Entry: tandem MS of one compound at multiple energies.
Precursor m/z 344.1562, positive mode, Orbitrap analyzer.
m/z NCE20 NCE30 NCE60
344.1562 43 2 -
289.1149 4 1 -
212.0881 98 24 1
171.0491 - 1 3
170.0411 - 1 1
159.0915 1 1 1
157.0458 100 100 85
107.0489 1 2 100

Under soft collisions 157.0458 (C8H7F2O+) leads; under hard collisions 107.0489 (C7H7O+) leads.
Q: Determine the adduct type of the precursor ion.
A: [M+H]+
Q: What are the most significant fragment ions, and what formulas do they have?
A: 212.0881 C11H12F2NO+, 157.0458 C8H7F2O+, 107.0489 C7H7O+
Q: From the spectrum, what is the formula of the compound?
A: C19H19F2N3O
Q: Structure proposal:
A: Cc1nc2ccccc2n1C1CN(Cc2ccc(OC(F)F)cc2)C1
